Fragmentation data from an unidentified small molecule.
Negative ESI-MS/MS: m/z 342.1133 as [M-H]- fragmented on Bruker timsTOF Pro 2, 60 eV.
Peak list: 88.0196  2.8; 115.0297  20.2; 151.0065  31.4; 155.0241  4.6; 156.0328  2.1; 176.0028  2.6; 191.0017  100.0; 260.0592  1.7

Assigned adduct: [M-H]-. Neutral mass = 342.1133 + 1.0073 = 343.1206 Da.
Candidates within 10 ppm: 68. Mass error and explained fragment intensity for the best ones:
C12H15F2N7O3 +0.4 ppm, 99%
C13H19FN5O3P -1.1 ppm, 100%
C17H18ClN5O +1.7 ppm, 100%
C16H18N5O2P +2.2 ppm, 100%
C15H17N7OS -2.8 ppm, 99%
Both C17H18ClN5O and C16H18N5O2P annotate the same product ions, yet the formula is C17H18ClN5O (+1.7 ppm, RDBE 11).
Diagnostic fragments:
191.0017 C9H4ClN2O-, loss of C8H13N3
155.0241 C9H3N2O-, loss of C8H14ClN3
151.0065 C7H4ClN2-, loss of C10H13N3O
115.0297 C7H3N2-, loss of C10H14ClN3O
Which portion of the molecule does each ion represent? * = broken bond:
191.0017 *CC(=O)Nc1ccc(C#N)c(Cl)c1
155.0241 *CC(=O)Nc1ccc(C#N)c(*)c1
151.0065 *Nc1ccc(C#N)c(Cl)c1
115.0297 *Nc1ccc(C#N)c(*)c1
Correct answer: Cn1nccc1C1CCCN1CC(=O)Nc1ccc(C#N)c(Cl)c1 with formula C17H18ClN5O
